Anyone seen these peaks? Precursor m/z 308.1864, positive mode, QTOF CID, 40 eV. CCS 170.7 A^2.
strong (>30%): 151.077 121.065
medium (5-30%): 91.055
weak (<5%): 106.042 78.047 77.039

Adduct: [M+H]+
Neutral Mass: 307.1784
Fragments: 151.077 C9H11O2+, 121.065 C8H9O+, 91.055 C7H7+, 77.039 C6H5+
Formula: C17H25NO4
Smiles: COc1ccc(CN(C)C(=O)C2CCCOC2C)c(OC)c1
